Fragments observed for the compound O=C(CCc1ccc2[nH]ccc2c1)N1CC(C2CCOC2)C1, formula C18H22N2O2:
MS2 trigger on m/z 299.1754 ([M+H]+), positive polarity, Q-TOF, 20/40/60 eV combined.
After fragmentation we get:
-----
130.0657/100 [C9H8N+]
299.1761/38 [C18H23N2O2+]
128.1074/22 [C7H14NO+]
172.0765/7 [C11H10NO+]
103.0547/6
77.0386/5 [C6H5+]
110.0969/4 [C7H12N+]
-----
CCS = 175.5
